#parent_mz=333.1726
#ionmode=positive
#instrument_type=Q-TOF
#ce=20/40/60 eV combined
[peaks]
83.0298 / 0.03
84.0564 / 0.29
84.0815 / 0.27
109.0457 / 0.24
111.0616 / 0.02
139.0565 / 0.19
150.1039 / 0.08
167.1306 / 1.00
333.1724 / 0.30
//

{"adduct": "[M+H]+", "formula": "C17H21FN4O2", "precursor_ion": "C17H22FN4O2+", "fragments": "109.0457 C7H6F+, 84.0815 C5H10N+, 84.0564 C3H6N3+", "smiles": "Fc1ccc(OC)c(CC(=O)N2CCCCC2c2n[nH]c(C)n2)c1"}
